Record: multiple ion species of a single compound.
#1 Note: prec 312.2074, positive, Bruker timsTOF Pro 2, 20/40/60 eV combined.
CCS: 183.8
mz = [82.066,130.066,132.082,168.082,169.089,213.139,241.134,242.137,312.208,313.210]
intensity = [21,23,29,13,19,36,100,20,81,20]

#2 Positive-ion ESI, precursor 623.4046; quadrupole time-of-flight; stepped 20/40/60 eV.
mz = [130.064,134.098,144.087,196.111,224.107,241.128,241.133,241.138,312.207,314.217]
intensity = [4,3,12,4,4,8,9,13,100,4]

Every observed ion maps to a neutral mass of 311.2001 from 312.2074 as [M+H]+, 311.1987 from 623.4046 as [2M+H]+.
- Formula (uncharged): C19H25N3O
- Formula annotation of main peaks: from the [2M+H]+ precursor, 312.207 C19H26N3O+; 241.133 C15H17N2O+; 224.107 C15H14NO+; 196.111 C14H14N+; 130.064 C9H8N+
- Compound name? 1-[(1S,5R)-2-azabicyclo[3.1.0]hexane-1-carbonyl]-4-[(pyrrolidin-1-yl)methyl]-2,3-dihydro-1H-indole
- Canonical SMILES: C12CCNC1(C(=O)N1CCc3c(CN4CCCC4)cccc31)C2
